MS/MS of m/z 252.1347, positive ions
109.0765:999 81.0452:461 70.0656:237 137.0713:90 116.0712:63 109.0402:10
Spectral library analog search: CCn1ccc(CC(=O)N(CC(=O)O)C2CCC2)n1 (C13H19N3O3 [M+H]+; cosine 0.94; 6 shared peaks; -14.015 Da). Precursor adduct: [M+H]+. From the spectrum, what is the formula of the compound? C12H17N3O3. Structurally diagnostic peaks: 70.0656 = pyrrolinium (proline/pyrrolidine immonium). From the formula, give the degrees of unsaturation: 6. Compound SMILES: CCn1ccc(CC(=O)N2CCCC2C(=O)O)n1. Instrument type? Bruker timsTOF Pro 2. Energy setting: 40 eV. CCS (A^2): 156.7.
